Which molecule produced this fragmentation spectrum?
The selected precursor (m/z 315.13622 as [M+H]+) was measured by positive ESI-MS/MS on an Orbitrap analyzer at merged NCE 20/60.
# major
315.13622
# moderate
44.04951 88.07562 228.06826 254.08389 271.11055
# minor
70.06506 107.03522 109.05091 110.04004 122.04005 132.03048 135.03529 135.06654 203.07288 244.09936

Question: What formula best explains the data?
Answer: C15H15FN6O
Question: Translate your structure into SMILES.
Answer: Fc1ccc(Nc2nc(N3CCOCC3)c3[nH]cnc3n2)cc1
